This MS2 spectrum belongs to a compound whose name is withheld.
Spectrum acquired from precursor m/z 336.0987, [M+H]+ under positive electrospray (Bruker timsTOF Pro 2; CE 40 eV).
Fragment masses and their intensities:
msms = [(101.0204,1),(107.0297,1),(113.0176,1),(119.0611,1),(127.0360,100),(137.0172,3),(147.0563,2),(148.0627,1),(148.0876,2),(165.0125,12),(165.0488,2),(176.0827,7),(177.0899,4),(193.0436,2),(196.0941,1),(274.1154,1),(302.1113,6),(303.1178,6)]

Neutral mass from [M+H]+: 336.0987 - 1.0073 = 335.0914 Da.
Elemental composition C16H15F2N3OS (+3.1 ppm, RDBE 10), picked from 79 formulas within 10 ppm.
Consistent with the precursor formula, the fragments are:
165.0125 C7H5N2OS+, loss of C9H11F2N
137.0172 C6H5N2S+, loss of C10H11F2NO
127.0360 C7H5F2+, loss of C9H11N3OS
Our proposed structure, O=C1C(Sc2ncccn2)CCCN1Cc1ccc(F)cc1F, matches the formula C16H15F2N3OS.
